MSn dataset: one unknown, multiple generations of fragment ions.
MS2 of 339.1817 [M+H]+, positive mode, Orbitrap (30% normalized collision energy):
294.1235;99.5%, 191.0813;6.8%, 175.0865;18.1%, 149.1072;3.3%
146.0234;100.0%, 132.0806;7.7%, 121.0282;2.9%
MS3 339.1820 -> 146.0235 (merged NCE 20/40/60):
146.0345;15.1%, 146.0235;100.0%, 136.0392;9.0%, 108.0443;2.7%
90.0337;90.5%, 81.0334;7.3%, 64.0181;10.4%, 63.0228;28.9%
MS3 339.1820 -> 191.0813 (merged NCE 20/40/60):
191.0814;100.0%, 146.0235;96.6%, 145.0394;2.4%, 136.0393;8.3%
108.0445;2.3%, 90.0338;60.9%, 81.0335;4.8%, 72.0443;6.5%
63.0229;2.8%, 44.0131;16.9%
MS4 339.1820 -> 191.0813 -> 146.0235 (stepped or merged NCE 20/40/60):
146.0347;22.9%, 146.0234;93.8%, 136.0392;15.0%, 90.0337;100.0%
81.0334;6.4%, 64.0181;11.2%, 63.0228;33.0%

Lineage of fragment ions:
C19H23N4O2+ -(C11H19N3)-> C8H4NO2+
C19H23N4O2+ -(C9H12N2)-> C10H11N2O2+ -(C2H7N)-> C8H4NO2+
formula	C19H22N4O2
smiles	CCNC(=O)c1ccc(NC(=O)N2CCCC2c2cccnc2)cc1
